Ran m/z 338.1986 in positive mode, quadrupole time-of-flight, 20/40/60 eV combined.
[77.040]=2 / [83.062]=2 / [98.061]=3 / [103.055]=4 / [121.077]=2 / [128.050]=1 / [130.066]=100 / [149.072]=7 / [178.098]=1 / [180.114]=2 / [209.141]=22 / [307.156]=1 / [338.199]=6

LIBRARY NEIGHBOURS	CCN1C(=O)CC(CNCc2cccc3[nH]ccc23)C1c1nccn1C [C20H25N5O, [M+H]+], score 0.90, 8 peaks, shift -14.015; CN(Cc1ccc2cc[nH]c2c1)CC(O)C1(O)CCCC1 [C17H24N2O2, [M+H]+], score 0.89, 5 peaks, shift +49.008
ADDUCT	[M+H]+
CANDIDATE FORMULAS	C17H28N3O2P (-1.8 ppm), C19H23N5O (+3.2 ppm), C11H27N7O3S (+5.1 ppm); 21 CHNOPSFCl formulas within 10 ppm
FORMULA	C19H23N5O
SMILES	CN1C(=O)CC(CNCc2cccc3cc[nH]c23)C1c1nccn1C
